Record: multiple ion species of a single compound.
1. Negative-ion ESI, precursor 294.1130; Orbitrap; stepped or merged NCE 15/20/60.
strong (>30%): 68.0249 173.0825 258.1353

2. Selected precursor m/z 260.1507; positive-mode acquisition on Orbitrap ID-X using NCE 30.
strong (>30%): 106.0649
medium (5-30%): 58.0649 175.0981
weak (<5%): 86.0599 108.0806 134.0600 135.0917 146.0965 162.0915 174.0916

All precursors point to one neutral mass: 259.1436 from 294.1130 as [M+Cl]-, 259.1434 from 260.1507 as [M+H]+.
{"formula": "C13H17N5O", "fragments": "from the [M+Cl]- precursor, 258.1353 C13H16N5O-; 173.0825 C9H9N4-; 68.0249 C2H2N3-", "name": "3-amino-2-methyl-N-{3-[(1H-1,2,4-triazol-1-yl)methyl]phenyl}propanamide", "smiles": "CC(CN)C(=O)Nc1cccc(Cn2cncn2)c1"}
